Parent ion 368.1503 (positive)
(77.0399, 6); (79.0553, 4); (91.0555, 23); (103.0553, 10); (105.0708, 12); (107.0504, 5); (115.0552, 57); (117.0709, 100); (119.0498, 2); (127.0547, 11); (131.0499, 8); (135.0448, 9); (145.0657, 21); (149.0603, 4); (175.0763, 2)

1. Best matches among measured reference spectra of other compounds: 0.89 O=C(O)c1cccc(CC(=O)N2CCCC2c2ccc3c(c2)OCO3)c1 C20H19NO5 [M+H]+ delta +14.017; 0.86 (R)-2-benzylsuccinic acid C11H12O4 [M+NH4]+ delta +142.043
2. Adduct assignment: [M+H]+
3. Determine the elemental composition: C21H21NO5
4. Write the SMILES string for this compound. O=C(O)c1ccc(CCC(=O)N2CCCC2c2ccc3c(c2)OCO3)cc1
5. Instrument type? Bruker timsTOF Pro 2
6. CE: 60 eV
7. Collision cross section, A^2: 189.9
